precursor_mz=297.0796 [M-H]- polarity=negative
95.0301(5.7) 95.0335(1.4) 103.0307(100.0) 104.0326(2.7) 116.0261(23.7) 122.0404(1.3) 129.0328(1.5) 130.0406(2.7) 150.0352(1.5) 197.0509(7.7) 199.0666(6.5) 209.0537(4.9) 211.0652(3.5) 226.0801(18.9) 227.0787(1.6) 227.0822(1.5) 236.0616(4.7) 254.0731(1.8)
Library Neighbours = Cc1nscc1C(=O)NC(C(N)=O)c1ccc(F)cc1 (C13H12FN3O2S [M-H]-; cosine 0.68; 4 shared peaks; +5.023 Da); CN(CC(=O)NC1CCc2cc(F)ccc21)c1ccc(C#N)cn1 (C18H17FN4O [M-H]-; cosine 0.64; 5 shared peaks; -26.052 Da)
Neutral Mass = 298.0866
Formula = C15H11FN4O2
Fragments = 236.0616 C14H7FN3-; 226.0801 C13H9FN3-; 209.0537 C13H6FN2-; 199.0666 C12H8FN2-; 197.0509 C12H6FN2-; 103.0307 C6H3N2-; 95.0301 C6H4F-
Rdbe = 12
Name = 2-[(5-cyanopyridin-2-yl)formamido]-2-(4-fluorophenyl)acetamide
Smiles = C(NC(=O)c1ccc(C#N)cn1)(C(N)=O)c1ccc(F)cc1
Instrument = Bruker timsTOF Pro 2
Collision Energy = 40 eV
Ccs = 169.4
